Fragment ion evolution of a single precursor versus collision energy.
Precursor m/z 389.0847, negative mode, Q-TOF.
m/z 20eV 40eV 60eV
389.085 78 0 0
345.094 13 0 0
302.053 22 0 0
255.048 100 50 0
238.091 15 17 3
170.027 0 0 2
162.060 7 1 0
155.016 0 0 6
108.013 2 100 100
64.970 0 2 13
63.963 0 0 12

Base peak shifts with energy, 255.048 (C7H15N2O4S2-) first, then 108.013 (C2H6NO2S-) at the top of the ramp.
Adduct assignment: [M-H]-. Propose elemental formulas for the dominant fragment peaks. 345.094 C14H21N2O4S2-; 302.053 C12H16NO4S2-; 255.048 C7H15N2O4S2-; 238.091 C12H16NO2S-; 108.013 C2H6NO2S-; 64.970 HO2S-; 63.963 O2S-. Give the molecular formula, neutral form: C15H22N2O6S2. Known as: 3-{[3-(dimethylsulfamoyl)piperidin-1-yl]sulfonyl}-2-methylbenzoic acid. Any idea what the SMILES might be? Cc1c(C(=O)O)cccc1S(=O)(=O)N1CCCC(S(=O)(=O)N(C)C)C1.
